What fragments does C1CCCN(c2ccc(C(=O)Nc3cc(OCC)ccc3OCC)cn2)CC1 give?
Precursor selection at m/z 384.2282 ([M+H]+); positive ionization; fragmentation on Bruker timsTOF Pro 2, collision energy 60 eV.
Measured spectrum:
98.097:4 121.040:7 133.040:15 176.131:2 203.119:100 326.150:6
